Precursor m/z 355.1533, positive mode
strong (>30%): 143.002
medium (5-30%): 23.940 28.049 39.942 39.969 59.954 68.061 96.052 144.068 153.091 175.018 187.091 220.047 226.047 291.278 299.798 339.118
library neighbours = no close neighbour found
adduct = [M+H]+
formula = C16H23ClN4O3
fragments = 153.091 C9H13O2+, 143.002 C5H4ClN2O+, 68.061 C5H8+
smiles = Cn1ncc(Cl)c1C(=O)N1CCC(CC2OCCC2C(N)=O)CC1
instrument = Bruker timsTOF Pro 2
collision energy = 60 eV
ccs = 146.2
